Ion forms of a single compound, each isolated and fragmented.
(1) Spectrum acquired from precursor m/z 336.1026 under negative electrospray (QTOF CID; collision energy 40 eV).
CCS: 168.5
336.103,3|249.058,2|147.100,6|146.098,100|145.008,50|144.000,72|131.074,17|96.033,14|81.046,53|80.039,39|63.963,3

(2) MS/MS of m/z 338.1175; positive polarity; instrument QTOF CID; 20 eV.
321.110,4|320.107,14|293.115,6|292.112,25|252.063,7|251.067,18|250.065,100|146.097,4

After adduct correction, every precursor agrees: 337.1099 from 336.1026 as [M-H]-; 337.1102 from 338.1175 as [M+H]+.
- Provide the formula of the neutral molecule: C15H19N3O4S
- Main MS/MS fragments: from the [M-H]- precursor, 146.098 C10H12N-; 145.008 C4H5N2O2S-; 144.000 C4H4N2O2S-; 81.046 C4H5N2-; 80.039 C4H4N2-
- Propose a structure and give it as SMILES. CCC(Cc1ccc(NS(=O)(=O)c2cn[nH]c2C)cc1)C(=O)O
